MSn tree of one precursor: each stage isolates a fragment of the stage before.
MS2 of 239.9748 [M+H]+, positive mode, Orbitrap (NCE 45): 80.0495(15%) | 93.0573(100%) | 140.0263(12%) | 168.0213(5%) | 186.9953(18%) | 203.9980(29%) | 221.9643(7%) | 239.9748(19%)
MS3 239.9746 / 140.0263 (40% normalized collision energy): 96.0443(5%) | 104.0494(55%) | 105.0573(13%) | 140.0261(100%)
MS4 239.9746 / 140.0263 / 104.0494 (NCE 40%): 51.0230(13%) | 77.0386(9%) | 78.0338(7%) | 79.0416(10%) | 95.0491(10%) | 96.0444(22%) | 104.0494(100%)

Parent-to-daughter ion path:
C8H9Cl3NO+, minus CH2Cl2O gives C7H7ClN+, minus ClH gives C7H6N+
formula	C8H8Cl3NO
class	Pyridines and derivatives
name	PETCM
smiles	OC(Cc1ccncc1)C(Cl)(Cl)Cl
